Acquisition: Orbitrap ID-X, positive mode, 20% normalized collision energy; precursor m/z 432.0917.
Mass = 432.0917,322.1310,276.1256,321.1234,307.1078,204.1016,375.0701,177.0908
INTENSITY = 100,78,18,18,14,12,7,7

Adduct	[M+H]+
Precursor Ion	C20H23BrN3O3+
Formula	C20H22BrN3O3
Rdbe	11
Name	(S)-1-(4-Bromophenyl)-7,8-dimethoxy-N,4-dimethyl-4,5-dihydro-3H-benzo[d][1,2]diazepine-3-carboxamide
Smiles	CNC(=O)N1N=C(c2ccc(Br)cc2)c2cc(OC)c(OC)cc2CC1C
